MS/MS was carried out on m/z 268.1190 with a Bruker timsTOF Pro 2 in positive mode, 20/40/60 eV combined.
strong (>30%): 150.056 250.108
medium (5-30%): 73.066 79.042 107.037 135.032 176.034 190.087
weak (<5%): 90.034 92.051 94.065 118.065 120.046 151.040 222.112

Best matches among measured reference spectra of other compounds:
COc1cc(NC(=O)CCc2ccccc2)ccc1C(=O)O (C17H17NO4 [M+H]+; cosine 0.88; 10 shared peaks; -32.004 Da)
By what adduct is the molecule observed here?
[M+H]+
Formulas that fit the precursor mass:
C13H17NO5 (+3.9 ppm), C12H18N3O2P (-7.3 ppm), C8H15F2N5O3 (-9.6 ppm); 16 CHNOPSFCl formulas within 10 ppm
MolecularFormula:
C13H17NO5
Which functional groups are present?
carboxylic acid; amide; methoxy; benzene ring
Annotation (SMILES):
CCC(OC)C(=O)Nc1ccc(C(=O)O)c(OC)c1
Which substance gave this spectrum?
2-methoxy-4-(2-methoxybutanamido)benzoic acid
